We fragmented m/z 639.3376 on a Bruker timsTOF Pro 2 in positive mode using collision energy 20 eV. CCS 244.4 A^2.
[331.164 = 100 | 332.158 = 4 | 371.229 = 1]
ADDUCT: [2M+Na]+
FORMULA: C16H24N2O4
